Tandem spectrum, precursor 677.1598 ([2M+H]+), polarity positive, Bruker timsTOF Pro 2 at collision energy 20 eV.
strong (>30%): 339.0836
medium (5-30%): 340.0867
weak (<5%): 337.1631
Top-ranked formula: C15H18N2O3S2.
